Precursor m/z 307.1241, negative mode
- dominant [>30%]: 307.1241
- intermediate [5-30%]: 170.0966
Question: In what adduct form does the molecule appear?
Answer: [M-H]-
Question: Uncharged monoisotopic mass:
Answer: 308.1325
Question: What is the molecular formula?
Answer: C19H17FN2O
Question: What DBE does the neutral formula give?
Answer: 12
Question: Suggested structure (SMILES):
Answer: CCc1nc2ccccc2c(C(=O)Nc2ccc(F)cc2)c1C
Question: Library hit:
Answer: 2-ethyl-N-(4-fluorophenyl)-3-methylquinoline-4-carboxamide
Question: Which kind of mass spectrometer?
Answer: Orbitrap ID-X
Question: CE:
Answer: NCE 20%
